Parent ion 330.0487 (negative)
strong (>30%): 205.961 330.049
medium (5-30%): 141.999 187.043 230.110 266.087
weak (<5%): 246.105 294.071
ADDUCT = [M-H]-
NEUTRAL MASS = 331.0558
FORMULA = C13H15ClFN3O2S
SMILES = CCc1nnc(CS(=O)(=O)Cc2ccc(F)cc2Cl)n1C
INSTRUMENT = Bruker timsTOF Pro 2
COLLISION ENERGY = stepped 20/40/60 eV
CCS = 167.0
